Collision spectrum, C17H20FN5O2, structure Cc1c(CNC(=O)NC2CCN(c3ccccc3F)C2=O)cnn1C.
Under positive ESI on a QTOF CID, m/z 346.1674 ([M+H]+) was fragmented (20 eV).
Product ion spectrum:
strong (>30%): 109.077 [C6H9N2+]
medium (5-30%): 152.082 [C7H10N3O+] 195.093 [C10H12FN2O+] 221.072 [C11H10FN2O2+]
weak (<5%): 97.076 [C5H9N2+] 124.056 [C7H7FN+]
CCS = 179.6
